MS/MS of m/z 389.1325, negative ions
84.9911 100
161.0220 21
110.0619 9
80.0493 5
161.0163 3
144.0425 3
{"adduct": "[M+HCOO]-", "candidate_formulas": "C16H19F3N2O3 (-1.4 ppm), C16H22F2N2O2S (-7.9 ppm), C12H23F2N2O5P (+8.8 ppm); 72 CHNOPSFCl formulas within 10 ppm", "formula": "C16H19F3N2O3", "fragments": "161.0220 C7H4F3O-, 84.9911 CF3O-, 80.0493 C5H6N-", "rdbe": "7", "smiles": "CC(NC(=O)NC1C=CC(CO)C1)c1ccc(OC(F)(F)F)cc1", "instrument": "Bruker timsTOF Pro 2", "collision_energy": "60 eV", "ccs": "189.4"}
